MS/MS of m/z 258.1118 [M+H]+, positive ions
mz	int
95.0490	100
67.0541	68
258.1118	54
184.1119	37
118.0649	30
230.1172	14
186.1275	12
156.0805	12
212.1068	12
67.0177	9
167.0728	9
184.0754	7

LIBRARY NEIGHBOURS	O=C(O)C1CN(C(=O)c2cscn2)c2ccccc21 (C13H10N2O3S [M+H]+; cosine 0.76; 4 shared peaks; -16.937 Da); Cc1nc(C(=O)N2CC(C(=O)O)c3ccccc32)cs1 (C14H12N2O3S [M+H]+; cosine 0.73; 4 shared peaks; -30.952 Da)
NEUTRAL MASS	257.1052
CANDIDATE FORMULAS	C10H15F4NO2 (+2.5 ppm), C15H15NO3 (-2.6 ppm), C7H17ClFN5O2 (-3.7 ppm); 9 CHNOPSFCl formulas within 5 ppm
FORMULA	C15H15NO3
PRECURSOR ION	C15H16NO3+
FRAGMENTS	230.1172 C14H16NO2+; 184.1119 C13H14N+; 118.0649 C8H8N+; 95.0490 C6H7O+; 67.0541 C5H7+
NEUTRAL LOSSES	CO (carbon monoxide) to 230.1172
SMILES	C1C(C(=O)O)c2ccccc2N1C(=O)C1CC12CC2
NAME	1-{spiro[2.2]pentane-1-carbonyl}-2,3-dihydro-1H-indole-3-carboxylic acid
INSTRUMENT	Orbitrap ID-X
COLLISION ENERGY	NCE 30
